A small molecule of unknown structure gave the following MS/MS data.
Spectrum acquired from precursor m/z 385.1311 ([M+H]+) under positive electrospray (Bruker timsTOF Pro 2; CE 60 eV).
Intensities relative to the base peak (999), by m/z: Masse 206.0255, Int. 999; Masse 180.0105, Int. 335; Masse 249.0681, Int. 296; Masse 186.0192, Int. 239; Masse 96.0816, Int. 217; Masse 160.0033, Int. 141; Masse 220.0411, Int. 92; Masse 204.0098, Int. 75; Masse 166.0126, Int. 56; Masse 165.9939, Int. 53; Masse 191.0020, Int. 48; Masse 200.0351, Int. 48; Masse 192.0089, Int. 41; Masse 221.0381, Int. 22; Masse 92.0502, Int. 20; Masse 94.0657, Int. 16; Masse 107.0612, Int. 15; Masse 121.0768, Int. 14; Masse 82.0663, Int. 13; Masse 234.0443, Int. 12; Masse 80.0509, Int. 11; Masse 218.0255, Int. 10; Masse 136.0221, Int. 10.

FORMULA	C17H19F3N4OS
SMILES	O=C(CN1CCCC(c2nc(C(F)(F)F)cs2)C1)NCc1cccnc1
